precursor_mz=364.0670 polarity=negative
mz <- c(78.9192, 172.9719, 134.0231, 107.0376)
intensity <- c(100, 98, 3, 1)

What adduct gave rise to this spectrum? [M-H]-. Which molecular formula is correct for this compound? C16H20BrN3O2. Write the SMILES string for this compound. COc1ccc(NC(=O)CC(C)n2nc(C)c(Br)c2C)cc1. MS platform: Bruker timsTOF Pro 2. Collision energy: 60 eV. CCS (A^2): 187.7.
